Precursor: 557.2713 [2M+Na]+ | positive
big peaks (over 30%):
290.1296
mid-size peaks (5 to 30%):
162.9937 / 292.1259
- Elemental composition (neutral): C13H21N3OS
- What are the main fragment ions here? 290.1296 C13H21N3NaOS+; 162.9937 C5H4N2NaOS+
- What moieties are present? urea; thiazole
- Assigned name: 1-cycloheptyl-1-methyl-3-[(1,3-thiazol-4-yl)methyl]urea
- Suggested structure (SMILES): CN(C(=O)NCc1cscn1)C1CCCCCC1
- Instrument: Bruker timsTOF Pro 2
- CE: 60 eV
- CCS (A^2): 233.2
